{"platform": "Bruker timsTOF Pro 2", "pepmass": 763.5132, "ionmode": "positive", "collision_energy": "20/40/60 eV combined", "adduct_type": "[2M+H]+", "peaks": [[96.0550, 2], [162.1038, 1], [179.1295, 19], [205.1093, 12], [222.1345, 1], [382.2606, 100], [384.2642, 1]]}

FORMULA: C22H31N5O
FRAGMENTS: 382.2606 C22H32N5O+, 205.1093 C10H13N4O+, 179.1295 C9H15N4+
SMILES: CCCC(CCc1ccccc1)NC(=O)N1CCC(Nc2cccnn2)CC1
